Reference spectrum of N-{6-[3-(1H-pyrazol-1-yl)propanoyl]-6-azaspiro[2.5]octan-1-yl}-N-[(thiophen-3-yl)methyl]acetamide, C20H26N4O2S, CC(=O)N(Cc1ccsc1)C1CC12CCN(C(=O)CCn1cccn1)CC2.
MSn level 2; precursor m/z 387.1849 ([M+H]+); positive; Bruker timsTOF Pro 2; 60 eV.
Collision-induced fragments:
peaks = [(69.045,8),(97.011,100),(99.007,5),(108.082,3),(110.098,2),(123.056,13),(126.038,3)]
CCS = 191.3
